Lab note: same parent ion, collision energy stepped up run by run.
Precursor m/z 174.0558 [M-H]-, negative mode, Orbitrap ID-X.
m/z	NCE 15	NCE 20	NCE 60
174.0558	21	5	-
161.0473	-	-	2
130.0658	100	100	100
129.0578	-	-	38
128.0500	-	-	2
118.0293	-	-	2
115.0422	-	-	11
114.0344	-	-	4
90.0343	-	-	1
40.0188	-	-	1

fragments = 130.0658 C9H8N-, 129.0578 C9H7N-, 115.0422 C8H5N-
formula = C10H9NO2
smiles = Cc1ccc2[nH]c(C(=O)O)cc2c1
